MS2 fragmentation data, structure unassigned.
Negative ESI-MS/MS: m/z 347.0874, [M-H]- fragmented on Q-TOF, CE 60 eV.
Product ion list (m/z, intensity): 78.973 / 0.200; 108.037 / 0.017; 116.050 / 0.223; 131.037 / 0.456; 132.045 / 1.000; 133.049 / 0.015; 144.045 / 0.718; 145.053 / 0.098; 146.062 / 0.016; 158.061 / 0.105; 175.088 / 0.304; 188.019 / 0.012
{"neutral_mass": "348.0944", "formula": "C17H17FN2O3S", "smiles": "S(=O)(=O)(Cc1cccc(F)c1)NCCN1C(=O)Cc2ccccc21", "name": "1-(3-fluorophenyl)-N-[2-(2-oxo-2,3-dihydro-1H-indol-1-yl)ethyl]methanesulfonamide"}
